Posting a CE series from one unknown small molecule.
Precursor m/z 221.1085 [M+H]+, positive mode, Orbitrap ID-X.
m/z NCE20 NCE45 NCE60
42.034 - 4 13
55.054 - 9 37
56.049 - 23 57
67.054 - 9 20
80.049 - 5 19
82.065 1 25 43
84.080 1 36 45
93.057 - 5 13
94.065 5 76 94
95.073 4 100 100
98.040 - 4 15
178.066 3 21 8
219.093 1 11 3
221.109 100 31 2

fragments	178.066 C10H9FNO+; 84.080 C5H10N+; 82.065 C5H8N+; 67.054 C5H7+; 56.049 C3H6N+; 55.054 C4H7+; 42.034 C2H4N+
formula	C12H13FN2O
smiles	Fc1ccc2c(C3CCNCC3)noc2c1
